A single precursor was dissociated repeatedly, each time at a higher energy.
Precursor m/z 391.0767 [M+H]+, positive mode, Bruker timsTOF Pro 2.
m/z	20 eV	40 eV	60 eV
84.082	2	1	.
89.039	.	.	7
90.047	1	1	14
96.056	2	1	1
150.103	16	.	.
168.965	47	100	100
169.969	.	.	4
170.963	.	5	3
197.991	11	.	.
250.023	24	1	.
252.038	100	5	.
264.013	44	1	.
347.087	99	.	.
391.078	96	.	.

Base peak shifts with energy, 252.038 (C12H15BrN+) first, then 168.965 (C7H6Br+) at the top of the ramp.
fragments: 347.087 C16H20BrN4+; 252.038 C12H15BrN+; 250.023 C12H13BrN+; 197.991 C8H9BrN+; 168.965 C7H6Br+; 150.103 C8H12N3+; 90.047 C7H6+
formula: C17H19BrN4O2
smiles: O=C(O)c1ccc(NC2CCN(Cc3ccc(Br)cc3)CC2)nn1
